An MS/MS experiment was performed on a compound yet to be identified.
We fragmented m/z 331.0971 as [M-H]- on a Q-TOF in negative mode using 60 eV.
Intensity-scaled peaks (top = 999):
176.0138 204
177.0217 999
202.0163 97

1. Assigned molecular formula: C16H17ClN4O2
2. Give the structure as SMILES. O=C(NC1CCCCNC1=O)c1c[nH]nc1-c1ccc(Cl)cc1
